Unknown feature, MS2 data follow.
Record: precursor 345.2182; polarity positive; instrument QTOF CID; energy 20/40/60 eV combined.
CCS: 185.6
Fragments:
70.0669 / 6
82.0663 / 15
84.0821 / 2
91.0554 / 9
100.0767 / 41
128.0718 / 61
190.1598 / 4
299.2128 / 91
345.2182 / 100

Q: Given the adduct [M+H]+, what is the neutral mass? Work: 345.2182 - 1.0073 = 344.2109 Da.
Considering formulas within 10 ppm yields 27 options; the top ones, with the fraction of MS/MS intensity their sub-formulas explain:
C17H29FN2O4 -0.6 ppm, 100%
C20H28N2O3 +2.7 ppm, 100%
C14H29N6O2P +5.7 ppm, 100%
C13H25FN8O2 +7.2 ppm, 100%
C15H26F2N6O -7.8 ppm, 100%
Rather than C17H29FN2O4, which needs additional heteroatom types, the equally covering C20H28N2O3 is selected (+2.7 ppm, RDBE 8).
Proposed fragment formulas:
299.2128 C19H27N2O+, loss of formic acid (or H2O + CO) (CH2O2)
128.0718 C6H10NO2+, loss of C14H19NO
100.0767 C5H10NO+, loss of C15H19NO2
91.0554 C7H7+, loss of C13H22N2O3
82.0663 C5H8N+, loss of C15H21NO3
Fragment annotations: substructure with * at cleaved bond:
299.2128 *C1CCCN1CC(=O)NCC1(c2ccccc2)CCCCC1
128.0718 *CN1CCCC1C(=O)O
100.0767 *C(=O)C1CCCN1*
82.0663 *CN1CCCC1*
The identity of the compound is O=C(CN1CCCC1C(=O)O)NCC1(c2ccccc2)CCCCC1, formula C20H28N2O3.
